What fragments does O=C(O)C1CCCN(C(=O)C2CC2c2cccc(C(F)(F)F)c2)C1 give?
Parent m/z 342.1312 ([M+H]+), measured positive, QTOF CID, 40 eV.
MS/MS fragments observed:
84.081	26 "C5H10N+"
112.076	36 "C6H10NO+"
115.055	2 "C9H7+"
116.062	4 "C9H8+"
127.055	13 "C10H7+"
130.087	31 "C6H12NO2+"
144.058	55
145.046	4
164.042	2
165.052	41 "C10H7F2+"
185.058	32 "C10H8F3+"
193.046	100 "C11H7F2O+"
195.042	58 "C11H6F3+"
213.053	73 "C11H8F3O+"
223.048	24
